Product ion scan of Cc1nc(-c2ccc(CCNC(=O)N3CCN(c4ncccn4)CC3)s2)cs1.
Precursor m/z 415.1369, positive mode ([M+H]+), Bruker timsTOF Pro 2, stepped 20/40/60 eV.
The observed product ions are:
165.114 100.0 "C8H13N4+" / 122.072 77.7 "C6H8N3+" / 191.093 14.3 "C9H11N4O+" / 149.083 12.9 "C7H9N4+" / 415.138 12.2 "C19H23N6OS2+" / 148.088 10.7 "C8H10N3+" / 208.025 5.6 "C10H10NS2+" / 251.031 5.3 "C11H11N2OS2+" / 95.061 3.5 "C5H7N2+" / 134.019 2.9 / 80.050 2.6 "C5H6N+"
